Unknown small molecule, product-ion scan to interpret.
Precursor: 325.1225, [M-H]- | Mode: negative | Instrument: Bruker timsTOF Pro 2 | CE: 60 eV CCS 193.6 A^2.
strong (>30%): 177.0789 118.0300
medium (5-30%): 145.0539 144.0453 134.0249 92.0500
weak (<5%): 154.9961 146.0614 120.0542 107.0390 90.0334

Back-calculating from [M-H]-, 325.1225 + 1.0073 yields a neutral mass of 326.1298 Da.
Taking C15H22N2O4S from the 54 candidates at 10 ppm (-0.8 ppm error, RDBE 6).
The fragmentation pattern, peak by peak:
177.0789 C10H11NO2-, loss of C5H10NO2S
145.0539 C9H7NO-, loss of C6H14NO3S
144.0453 C9H6NO-, loss of C6H15NO3S
118.0300 C7H4NO-, loss of C8H17NO3S
92.0500 C6H6N-, loss of C9H15NO4S
Fragments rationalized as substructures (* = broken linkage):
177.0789 *c1ccc(NC(=O)CCOC)cc1
145.0539 *CCC(=O)Nc1ccc(*)cc1
144.0453 *CCC(=O)Nc1ccc(*)cc1
118.0300 *C(=O)Nc1ccc(*)cc1
Best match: N(C(=O)CCOC)c1ccc(S(=O)(=O)NC2CCCC2)cc1 [C15H22N2O4S]
